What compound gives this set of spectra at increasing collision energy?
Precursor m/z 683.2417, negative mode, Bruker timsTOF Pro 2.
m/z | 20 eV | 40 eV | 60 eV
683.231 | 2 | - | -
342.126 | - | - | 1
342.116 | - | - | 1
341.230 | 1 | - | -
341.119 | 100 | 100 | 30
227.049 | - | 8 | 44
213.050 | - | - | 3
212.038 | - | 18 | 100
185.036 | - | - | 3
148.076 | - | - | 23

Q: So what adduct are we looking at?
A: [2M-H]-
Q: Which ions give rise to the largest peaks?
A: 227.049 C9H11N2O3S-, 212.038 C9H10NO3S-, 148.076 C9H10NO-
Q: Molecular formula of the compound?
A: C15H22N2O5S
Q: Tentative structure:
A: CC(=O)Nc1cc(S(=O)(=O)NC(CC(C)C)C(=O)O)ccc1C
Q: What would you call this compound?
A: 2-(3-acetamido-4-methylbenzenesulfonamido)-4-methylpentanoic acid
